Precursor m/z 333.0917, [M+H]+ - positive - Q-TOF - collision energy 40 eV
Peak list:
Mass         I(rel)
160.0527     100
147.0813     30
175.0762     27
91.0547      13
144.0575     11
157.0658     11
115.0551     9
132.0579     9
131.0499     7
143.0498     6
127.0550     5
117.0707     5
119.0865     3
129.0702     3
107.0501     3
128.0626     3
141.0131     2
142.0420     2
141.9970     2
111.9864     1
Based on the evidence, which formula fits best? C16H16N2O4S. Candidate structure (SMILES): COc1ccccc1C1CC1C(=O)NCc1nc(C(=O)O)cs1.
